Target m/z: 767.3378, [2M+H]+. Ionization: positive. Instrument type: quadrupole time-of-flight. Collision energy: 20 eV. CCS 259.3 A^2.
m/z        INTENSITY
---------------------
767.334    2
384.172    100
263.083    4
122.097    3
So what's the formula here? C21H22FN3O3
Canonical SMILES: c1(F)ccccc1N1CC(C(=O)NCC(=O)Nc2cccc(C)c2C)CC1=O
